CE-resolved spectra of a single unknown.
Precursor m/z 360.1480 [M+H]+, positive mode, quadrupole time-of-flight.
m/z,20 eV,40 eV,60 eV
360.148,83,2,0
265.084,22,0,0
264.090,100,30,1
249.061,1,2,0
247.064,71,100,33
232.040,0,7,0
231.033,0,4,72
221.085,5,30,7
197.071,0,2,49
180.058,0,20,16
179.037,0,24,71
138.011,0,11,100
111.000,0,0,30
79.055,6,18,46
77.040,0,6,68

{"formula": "C19H22ClN3O2", "smiles": "CC(C)c1c(C(=O)NC2C=CC(CO)C2)cnn1-c1ccccc1Cl"}
